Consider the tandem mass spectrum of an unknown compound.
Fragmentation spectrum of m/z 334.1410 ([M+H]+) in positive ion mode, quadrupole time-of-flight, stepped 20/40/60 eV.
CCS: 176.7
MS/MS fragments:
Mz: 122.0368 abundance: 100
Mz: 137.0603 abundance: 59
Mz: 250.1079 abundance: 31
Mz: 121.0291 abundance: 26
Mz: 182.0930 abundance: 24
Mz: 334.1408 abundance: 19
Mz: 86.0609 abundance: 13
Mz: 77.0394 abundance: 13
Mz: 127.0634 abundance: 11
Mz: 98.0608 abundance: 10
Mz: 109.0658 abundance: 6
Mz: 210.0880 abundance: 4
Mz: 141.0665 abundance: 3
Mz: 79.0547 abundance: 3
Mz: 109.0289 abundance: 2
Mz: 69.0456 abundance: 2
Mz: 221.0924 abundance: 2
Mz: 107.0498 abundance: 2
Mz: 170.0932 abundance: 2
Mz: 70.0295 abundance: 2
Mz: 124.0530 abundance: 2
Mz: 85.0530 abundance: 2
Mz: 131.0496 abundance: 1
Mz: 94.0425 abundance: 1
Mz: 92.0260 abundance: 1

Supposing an [M+H]+ ion, M works out to 334.1410 - 1.0073 = 333.1337 Da.
Considering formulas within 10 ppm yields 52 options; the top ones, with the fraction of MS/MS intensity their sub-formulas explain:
C14H16FN7O2 -3.7 ppm, 100%
C16H19N3O5 +3.8 ppm, 100%
C11H20ClN7O3 +6.3 ppm, 100%
C10H20N7O4P +6.9 ppm, 100%
Equal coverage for C16H19N3O5 and C14H16FN7O2 in the MS/MS; the formula we report is C16H19N3O5 (+3.8 ppm, RDBE 9).
Here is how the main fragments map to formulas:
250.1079 C13H16NO4+, loss of C3H4N2O
182.0930 C8H12N3O2+, loss of C8H8O3
137.0603 C8H9O2+, loss of C8H11N3O3
127.0634 C6H9NO2+, loss of C10H11N2O3
122.0368 C5H4N3O+, loss of C11H16O4
121.0291 C7H5O2+, loss of C9H15N3O3
98.0608 C5H8NO+, loss of C11H12N2O4
86.0609 C4H8NO+, loss of C12H12N2O4
77.0394 C6H5+, loss of C10H15N3O5; phenyl
Fragment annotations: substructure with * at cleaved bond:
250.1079 *C1COCCN1C(=O)COc1ccccc1OC
137.0603 *COc1ccccc1OC
127.0634 *CC(=O)N1CCOCC1*
121.0291 *Oc1ccccc1OC
Taken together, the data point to 2-(2-methoxyphenoxy)-1-[3-(3-methyl-1,2,4-oxadiazol-5-yl)morpholin-4-yl]ethan-1-one (C16H19N3O5; COc1ccccc1OCC(=O)N1CCOCC1c1nc(C)no1).
